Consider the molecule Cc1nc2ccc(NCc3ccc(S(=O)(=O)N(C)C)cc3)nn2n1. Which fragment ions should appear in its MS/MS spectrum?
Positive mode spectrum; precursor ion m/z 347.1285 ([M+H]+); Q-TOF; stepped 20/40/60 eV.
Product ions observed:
[
89.0392=57
90.0466=45
91.0546=33
115.0547=22
122.0592=25
131.0734=31
134.0967=33
135.0669=119
142.0645=26
149.0701=123
168.0685=32
169.0759=50
238.1091=228
239.1172=614
347.1302=999
]
CCS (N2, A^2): 190.5
